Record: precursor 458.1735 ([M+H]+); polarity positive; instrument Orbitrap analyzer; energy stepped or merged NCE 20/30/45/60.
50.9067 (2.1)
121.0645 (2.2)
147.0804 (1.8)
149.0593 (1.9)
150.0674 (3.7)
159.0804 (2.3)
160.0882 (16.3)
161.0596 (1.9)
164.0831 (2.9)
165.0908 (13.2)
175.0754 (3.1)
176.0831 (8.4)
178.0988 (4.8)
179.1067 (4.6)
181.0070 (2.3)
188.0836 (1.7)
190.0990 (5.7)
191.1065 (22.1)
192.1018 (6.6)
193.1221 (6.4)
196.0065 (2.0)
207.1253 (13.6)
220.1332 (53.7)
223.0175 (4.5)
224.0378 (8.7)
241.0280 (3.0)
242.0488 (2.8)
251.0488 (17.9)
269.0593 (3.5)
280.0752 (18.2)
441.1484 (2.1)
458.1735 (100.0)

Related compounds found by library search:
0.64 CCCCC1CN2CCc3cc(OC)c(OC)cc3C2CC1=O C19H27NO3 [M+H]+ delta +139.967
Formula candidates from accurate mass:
C26H32ClNS2 (-0.5 ppm), C25H28ClNO5 (+1.4 ppm), C21H29F2N3O2S2 (-1.5 ppm), C23H27N3O5S (-2.0 ppm), C15H29ClFN7O4S (-2.6 ppm); 115 CHNOPSFCl formulas within 5 ppm
Formula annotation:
C23H27N3O5S
Q: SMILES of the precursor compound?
CCOC(=O)c1sc2nc(CN3CCc4cc(OC)c(OC)cc4C3C)[nH]c(=O)c2c1C
